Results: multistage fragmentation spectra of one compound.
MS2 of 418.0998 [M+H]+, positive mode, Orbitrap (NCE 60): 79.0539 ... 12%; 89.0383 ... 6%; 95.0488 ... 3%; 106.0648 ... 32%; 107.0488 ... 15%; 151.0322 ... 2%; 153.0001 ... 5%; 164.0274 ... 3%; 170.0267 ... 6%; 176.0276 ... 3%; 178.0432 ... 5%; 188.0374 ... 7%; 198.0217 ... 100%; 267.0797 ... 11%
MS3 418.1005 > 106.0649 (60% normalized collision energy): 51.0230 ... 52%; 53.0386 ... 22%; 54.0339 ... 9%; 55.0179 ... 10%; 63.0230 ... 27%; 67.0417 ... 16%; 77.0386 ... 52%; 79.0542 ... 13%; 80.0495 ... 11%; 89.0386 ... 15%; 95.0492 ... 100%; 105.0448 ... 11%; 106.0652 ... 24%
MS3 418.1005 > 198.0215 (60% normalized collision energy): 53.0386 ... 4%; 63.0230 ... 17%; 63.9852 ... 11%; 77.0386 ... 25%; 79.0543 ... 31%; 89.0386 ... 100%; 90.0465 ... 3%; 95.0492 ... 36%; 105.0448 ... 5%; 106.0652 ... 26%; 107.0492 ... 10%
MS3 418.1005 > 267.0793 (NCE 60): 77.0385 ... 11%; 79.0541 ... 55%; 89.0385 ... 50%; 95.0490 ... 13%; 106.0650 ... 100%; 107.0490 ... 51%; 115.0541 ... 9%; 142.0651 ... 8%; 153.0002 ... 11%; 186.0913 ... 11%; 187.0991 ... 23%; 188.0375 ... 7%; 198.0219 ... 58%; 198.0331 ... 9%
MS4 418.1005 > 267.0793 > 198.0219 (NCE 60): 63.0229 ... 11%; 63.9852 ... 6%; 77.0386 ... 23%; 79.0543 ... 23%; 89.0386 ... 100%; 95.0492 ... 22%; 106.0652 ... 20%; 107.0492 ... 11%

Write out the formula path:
C18H20N5O3S2+ -(C11H12N4O3S2)-> C7H8N+
C18H20N5O3S2+ -(C10H12N4S)-> C8H8NO3S+
C18H20N5O3S2+ -(C6H5N3S)-> C12H15N2O3S+ -(C4H7N)-> C8H8NO3S+
formula: C18H19N5O3S2
smiles: Cc1ccc(S(N)(=O)=O)cc1C(=O)N1CCN(c2ncnc3sccc23)CC1
